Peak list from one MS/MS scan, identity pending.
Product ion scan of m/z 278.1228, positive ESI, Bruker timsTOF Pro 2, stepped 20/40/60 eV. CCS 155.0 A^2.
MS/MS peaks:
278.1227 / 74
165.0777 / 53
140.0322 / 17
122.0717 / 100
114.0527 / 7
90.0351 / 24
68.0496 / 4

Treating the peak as [M+H]+ leaves a neutral of 278.1228 - 1.0073 = 277.1155 Da.
Mass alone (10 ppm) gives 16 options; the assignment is C10H14F3N5O, error +1.7 ppm, RDBE 5.
Given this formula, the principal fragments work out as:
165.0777 C7H9N4O+, loss of C3H6F3N
140.0322 C4H5F3NO+, loss of C6H10N4
122.0717 C6H8N3+, loss of C4H7F3N2O
114.0527 C3H7F3N+, loss of C7H8N4O
68.0496 C4H6N+, loss of C6H9F3N4O
Fragment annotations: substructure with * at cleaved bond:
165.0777 *C(=O)NC1CCCn2ncnc21
140.0322 *C(=O)N(C)CC(F)(F)F
122.0717 *C1CCCn2ncnc21
114.0527 *N(C)CC(F)(F)F
Identification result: 3-methyl-1-{5H,6H,7H,8H-[1,2,4]triazolo[1,5-a]pyridin-8-yl}-3-(2,2,2-trifluoroethyl)urea (C10H14F3N5O) with SMILES CN(CC(F)(F)F)C(=O)NC1CCCn2ncnc21.
